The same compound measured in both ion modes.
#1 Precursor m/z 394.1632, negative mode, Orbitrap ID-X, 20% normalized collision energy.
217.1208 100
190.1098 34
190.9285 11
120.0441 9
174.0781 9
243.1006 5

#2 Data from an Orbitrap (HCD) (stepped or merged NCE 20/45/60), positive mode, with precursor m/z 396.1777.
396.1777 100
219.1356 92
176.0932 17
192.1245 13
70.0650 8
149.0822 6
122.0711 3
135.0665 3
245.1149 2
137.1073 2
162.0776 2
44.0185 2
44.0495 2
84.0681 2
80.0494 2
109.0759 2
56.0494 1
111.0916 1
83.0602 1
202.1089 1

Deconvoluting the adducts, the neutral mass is 395.1705 from 394.1632 as [M-H]-; 395.1704 from 396.1777 as [M+H]+.
Question: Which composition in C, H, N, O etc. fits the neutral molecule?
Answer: C19H21N7O3
Question: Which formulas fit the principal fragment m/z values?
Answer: from the [M+H]+ precursor, 219.1356 C10H15N6+; 192.1245 C9H14N5+; 176.0932 C8H10N5+; 70.0650 C4H8N+
Question: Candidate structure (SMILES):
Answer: Cc1nnc2cc(N3CCN(C(=O)Nc4ccc5c(c4)OCCO5)CC3)cnn12
Question: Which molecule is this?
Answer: N-(2,3-DIHYDRO-1,4-BENZODIOXIN-6-YL)-4-{3-METHYL-[1,2,4]TRIAZOLO[4,3-B]PYRIDAZIN-7-YL}PIPERAZINE-1-CARBOXAMIDE
